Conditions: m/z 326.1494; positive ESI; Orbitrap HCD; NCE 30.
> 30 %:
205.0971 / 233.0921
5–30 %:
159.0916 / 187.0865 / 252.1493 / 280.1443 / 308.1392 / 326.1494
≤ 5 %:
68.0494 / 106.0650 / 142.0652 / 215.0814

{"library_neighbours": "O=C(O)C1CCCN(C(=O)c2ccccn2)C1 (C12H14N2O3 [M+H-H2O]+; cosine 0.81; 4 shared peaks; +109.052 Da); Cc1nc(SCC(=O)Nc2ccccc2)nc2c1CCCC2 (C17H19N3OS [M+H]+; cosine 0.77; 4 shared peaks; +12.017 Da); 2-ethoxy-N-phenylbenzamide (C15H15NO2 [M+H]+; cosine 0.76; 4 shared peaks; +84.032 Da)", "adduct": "[M+H]+", "neutral_mass": "325.1426", "candidate_formulas": "C12H20N7O2P (+1.6 ppm), C18H19N3O3 (-1.6 ppm), C9H21FN7O3P (-1.9 ppm), C18H22ClF2N (+3.8 ppm), C11H25ClN5O2P (-4.0 ppm); 19 CHNOPSFCl formulas within 5 ppm", "formula": "C18H19N3O3", "fragments": "280.1443 C17H18N3O+; 233.0921 C12H13N2O3+; 205.0971 C11H13N2O2+", "neutral_losses": "CH2O2 (formic acid (or H2O + CO)) to 280.1443", "name": "6-[3-(phenylcarbamoyl)piperidin-1-yl]pyridine-2-carboxylic acid", "smiles": "O=C(O)c1cccc(N2CCCC(C(=O)Nc3ccccc3)C2)n1"}
